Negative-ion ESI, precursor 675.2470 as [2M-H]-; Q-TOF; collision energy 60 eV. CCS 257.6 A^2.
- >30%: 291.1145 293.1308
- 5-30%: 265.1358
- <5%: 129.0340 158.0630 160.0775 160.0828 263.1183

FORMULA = C19H18N2O4
PRECURSOR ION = C38H35N4O8-
SMILES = CN1C(=O)CCc2cc(C(=O)Nc3cccc(CC(=O)O)c3)ccc21
